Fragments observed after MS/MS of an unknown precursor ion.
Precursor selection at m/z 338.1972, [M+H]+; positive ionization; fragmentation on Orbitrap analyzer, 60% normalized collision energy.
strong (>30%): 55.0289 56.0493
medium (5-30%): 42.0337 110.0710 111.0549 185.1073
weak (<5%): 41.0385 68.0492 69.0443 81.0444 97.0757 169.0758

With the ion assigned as [M+H]+, the free molecule has mass 338.1972 - 1.0073 = 337.1899.
Accurate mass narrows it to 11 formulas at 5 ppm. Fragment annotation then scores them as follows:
C11H27N7O3S +0.9 ppm, 99%
C19H23N5O -1.0 ppm, 100%
C11H25ClFN9 -1.9 ppm, 93%
C16H24FN5O2 -4.4 ppm, 99%
The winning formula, C19H23N5O, shows a -1.0 ppm deviation and RDBE 11.
Product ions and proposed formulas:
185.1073 C12H13N2+, loss of C7H11N3O
111.0549 C5H7N2O+, loss of C14H17N3
110.0710 C5H8N3+, loss of C14H16N2O
81.0444 C4H5N2+, loss of C15H19N3O
69.0443 C3H5N2+, loss of C16H19N3O
68.0492 C4H6N+, loss of C15H18N4O
56.0493 C3H6N+, loss of C16H18N4O
55.0289 C2H3N2+, loss of C17H21N3O
42.0337 C2H4N+, loss of C17H20N4O
Substructures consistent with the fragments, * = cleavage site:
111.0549 *c1nc(C(C)C)no1
68.0492 *CN1CC(*)C1
56.0493 *C1CN(*)C1
Final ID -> CC(C)c1noc(CN2CC(n3c(C4CC4)nc4ccccc43)C2)n1 | C19H23N5O
